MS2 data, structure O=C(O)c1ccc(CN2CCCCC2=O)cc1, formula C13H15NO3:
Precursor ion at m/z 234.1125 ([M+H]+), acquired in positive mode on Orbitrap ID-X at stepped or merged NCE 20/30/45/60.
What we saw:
mz,intensity,formula
234.1124,95,C13H16NO3+
216.1019,4,C13H14NO2+
135.0438,93,C8H7O2+
112.0754,8,C6H10NO+
107.0488,100,C7H7O+
105.0332,3,C7H5O+
95.0488,5,C6H7O+
84.0804,7,C5H10N+
79.0538,4,C6H7+
